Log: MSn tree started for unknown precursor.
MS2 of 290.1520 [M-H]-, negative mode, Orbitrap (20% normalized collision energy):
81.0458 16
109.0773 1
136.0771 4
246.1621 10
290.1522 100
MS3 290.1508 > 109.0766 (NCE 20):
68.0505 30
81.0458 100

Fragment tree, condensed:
C15H20N3O3- -(C9H11NO3)-> C6H9N2-
FORMULA: C15H21N3O3
SMILES: O=C(O)C1CC12CCN(C(=O)c1cc(C)nn1CC)CC2
